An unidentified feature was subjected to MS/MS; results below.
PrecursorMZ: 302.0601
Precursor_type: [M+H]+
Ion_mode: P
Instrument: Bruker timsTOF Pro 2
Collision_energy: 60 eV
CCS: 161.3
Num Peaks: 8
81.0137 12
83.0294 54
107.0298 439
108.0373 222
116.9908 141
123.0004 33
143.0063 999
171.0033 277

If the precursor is [M+H]+, then M = 302.0601 - 1.0073 = 301.0528 Da.
52 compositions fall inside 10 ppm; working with C13H13ClFNO4 (+3.7 ppm; RDBE 7).
How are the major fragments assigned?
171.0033 C8H5ClFO+, loss of C5H9NO3
143.0063 C7H5ClF+, loss of C6H9NO4
108.0373 C7H5F+, loss of C6H9ClNO4
107.0298 C7H4F+, loss of C6H10ClNO4
These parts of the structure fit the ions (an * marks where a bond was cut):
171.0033 *C(=O)c1cc(C)c(F)cc1Cl
143.0063 *c1cc(C)c(F)cc1Cl
108.0373 *c1cc(C)c(F)cc1*
107.0298 *c1cc(C)c(F)cc1*
Output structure Cc1cc(C(=O)N2CCOCC2C(=O)O)c(Cl)cc1F, formula C13H13ClFNO4.
